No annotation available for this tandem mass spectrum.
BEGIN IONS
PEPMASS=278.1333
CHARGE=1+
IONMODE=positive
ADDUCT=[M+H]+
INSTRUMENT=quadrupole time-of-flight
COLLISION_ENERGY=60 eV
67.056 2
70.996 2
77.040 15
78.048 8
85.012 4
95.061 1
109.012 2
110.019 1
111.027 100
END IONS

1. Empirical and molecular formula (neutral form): C14H19N3OS
2. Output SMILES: Cc1ccsc1CNC1CCOC1c1nccn1C
3. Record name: (2S,3S)-2-(1-methyl-1H-imidazol-2-yl)-N-[(3-methylthiophen-2-yl)methyl]oxolan-3-amine
